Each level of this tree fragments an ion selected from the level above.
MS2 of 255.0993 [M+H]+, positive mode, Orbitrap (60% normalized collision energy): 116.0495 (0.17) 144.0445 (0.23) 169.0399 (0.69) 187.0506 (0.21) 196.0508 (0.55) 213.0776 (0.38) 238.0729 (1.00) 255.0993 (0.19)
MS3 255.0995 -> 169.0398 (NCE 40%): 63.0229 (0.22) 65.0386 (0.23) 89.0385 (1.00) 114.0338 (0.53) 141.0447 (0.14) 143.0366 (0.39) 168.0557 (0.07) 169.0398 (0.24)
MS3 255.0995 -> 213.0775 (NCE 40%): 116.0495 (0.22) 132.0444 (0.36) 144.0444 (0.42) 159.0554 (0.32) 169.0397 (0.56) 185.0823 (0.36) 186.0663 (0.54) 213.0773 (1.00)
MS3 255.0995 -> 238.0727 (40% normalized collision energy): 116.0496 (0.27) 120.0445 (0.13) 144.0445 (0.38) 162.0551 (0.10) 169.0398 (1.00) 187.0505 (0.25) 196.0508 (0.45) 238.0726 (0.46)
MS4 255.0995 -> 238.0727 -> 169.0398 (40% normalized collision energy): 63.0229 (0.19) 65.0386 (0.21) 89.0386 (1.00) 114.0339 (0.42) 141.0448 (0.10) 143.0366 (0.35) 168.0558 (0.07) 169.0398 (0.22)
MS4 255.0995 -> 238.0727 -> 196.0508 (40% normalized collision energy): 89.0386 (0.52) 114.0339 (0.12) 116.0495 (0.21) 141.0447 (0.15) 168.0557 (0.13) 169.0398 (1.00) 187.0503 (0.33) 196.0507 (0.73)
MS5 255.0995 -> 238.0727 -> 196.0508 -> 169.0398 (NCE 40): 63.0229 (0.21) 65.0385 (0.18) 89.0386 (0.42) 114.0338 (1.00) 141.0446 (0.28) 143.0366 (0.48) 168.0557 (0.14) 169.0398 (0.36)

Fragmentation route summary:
C12H11N6O+ -(CH2N2)-> C11H9N4O+
C12H11N6O+ -(H3N)-> C12H8N5O+ -(CH2N2)-> C11H6N3O+ -(CHN)-> C10H5N2O+
{"formula": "C12H10N6O", "class": "Organoheterocyclic compounds > Pteridines and derivatives", "smiles": "Nc1nc(N)c2nc(-c3cccc(O)c3)cnc2n1"}
